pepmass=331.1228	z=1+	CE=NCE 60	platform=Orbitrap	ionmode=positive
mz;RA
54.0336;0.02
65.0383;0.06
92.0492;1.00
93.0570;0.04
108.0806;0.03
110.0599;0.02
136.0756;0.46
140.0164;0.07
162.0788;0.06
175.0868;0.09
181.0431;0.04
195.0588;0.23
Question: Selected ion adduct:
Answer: [M+H]+
Question: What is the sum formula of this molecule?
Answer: C16H18N4O2S
Question: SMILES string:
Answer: CCc1cc(=O)n2c(n1)SCC2CC(=O)NCc1ccncc1
